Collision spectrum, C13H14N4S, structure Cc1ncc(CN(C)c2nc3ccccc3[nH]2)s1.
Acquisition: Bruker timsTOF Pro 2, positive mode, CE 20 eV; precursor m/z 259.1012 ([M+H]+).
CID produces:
x <- c(112.022, 146.072, 147.079, 148.087, 160.087, 218.075, 259.102)
intensity <- c(999, 104, 82, 584, 522, 25, 766)
ann <- c("C5H6NS+", "C8H8N3+", "C8H9N3+", "C8H10N3+", "C9H10N3+", NA, "C13H15N4S+")
